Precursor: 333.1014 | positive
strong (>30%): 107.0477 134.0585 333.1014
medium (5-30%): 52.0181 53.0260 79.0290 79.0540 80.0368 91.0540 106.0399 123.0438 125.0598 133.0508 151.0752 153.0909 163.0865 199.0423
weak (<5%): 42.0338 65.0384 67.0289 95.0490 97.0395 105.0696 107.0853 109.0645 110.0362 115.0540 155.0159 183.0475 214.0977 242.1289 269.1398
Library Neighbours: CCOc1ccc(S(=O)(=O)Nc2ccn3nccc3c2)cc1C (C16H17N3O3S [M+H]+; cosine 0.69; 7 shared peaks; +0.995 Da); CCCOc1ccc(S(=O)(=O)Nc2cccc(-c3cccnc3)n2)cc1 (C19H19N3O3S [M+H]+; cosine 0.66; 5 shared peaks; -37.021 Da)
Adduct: [M+H]+
Candidate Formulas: C15H16N4O3S (-0.6 ppm), C14H24Cl2F2S (-0.8 ppm), C11H20F3N2O2PS (+1.8 ppm), C17H17ClN2O3 (+4.1 ppm); 40 CHNOPSFCl formulas within 5 ppm
Formula: C15H16N4O3S
Precursor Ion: C15H17N4O3S+
Fragments: 199.0423 C9H11O3S+, 155.0159 C7H7O2S+, 134.0585 C6H6N4+, 133.0508 C6H5N4+, 105.0696 C8H9+, 91.0540 C7H7+, 79.0540 C6H7+
Smiles: c1(C)cc(S(=O)(=O)Nc2cnc3ccnn3c2)ccc1OCC
Instrument: Orbitrap ID-X, MSn scans merged into one pseudo-MS2
Collision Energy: NCE 20/40/45/60 merged
